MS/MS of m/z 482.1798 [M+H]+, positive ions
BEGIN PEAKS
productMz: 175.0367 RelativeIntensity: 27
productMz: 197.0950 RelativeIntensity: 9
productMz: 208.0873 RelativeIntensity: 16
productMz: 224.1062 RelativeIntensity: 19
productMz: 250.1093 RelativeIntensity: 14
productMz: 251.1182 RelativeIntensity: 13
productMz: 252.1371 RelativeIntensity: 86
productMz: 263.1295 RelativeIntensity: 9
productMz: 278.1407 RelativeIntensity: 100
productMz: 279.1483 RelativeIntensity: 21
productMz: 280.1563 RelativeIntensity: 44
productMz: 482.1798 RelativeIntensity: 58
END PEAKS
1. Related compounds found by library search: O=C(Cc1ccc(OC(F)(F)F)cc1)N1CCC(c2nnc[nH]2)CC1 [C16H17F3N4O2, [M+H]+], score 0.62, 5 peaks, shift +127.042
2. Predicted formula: C25H22F3N5O2
3. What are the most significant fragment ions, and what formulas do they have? 250.1093 C14H12N5+, 224.1062 C15H14NO+, 175.0367 C8H6F3O+
4. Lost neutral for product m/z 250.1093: C11H11F3O2
5. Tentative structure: CCn1cc(-c2ccc3c(c2)CCN3C(=O)Cc2cccc(OC(F)(F)F)c2)c2c(N)ncnc21
6. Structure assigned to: RIPK1-IN-7
7. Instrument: Orbitrap ID-X
8. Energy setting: stepped or merged NCE 20/60/75
